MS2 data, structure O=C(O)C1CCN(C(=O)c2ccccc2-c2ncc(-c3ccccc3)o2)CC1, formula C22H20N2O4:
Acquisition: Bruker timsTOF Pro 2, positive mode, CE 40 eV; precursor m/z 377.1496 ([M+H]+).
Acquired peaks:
BEGIN PEAKS
(248.071, 100) (C16H10NO2+)
(105.034, 10) (C7H5O+)
(221.062, 7)
(104.026, 4) (C7H4O+)
(220.076, 3) (C15H10NO+)
(193.066, 3)
END PEAKS
CCS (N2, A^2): 191.3
